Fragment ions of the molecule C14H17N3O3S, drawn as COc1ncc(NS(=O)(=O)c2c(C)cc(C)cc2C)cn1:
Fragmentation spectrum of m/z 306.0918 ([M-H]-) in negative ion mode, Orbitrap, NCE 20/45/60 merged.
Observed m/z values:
strong (> 30 %): [183.048, 306.093]
medium (5–30 %): [63.962, 119.086, 226.098, 227.106, 291.068]
weak (≤ 5 %): [242.130]
